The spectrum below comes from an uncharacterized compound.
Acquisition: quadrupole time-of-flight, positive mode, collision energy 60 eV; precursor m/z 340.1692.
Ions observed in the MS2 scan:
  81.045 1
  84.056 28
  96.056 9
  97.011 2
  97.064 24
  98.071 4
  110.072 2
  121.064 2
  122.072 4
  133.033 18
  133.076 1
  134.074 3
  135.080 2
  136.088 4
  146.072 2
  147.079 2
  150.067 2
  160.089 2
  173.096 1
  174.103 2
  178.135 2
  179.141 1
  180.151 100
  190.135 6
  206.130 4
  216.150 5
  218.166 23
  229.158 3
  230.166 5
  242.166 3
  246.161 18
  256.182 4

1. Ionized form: [M+H]+
2. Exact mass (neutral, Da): 339.1617
3. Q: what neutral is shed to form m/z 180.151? C6H8O3S
4. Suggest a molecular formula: C16H25N3O3S
5. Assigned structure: O=C(CC1CCS(=O)(=O)C1)Nc1cc(CC2CCCCC2)n[nH]1
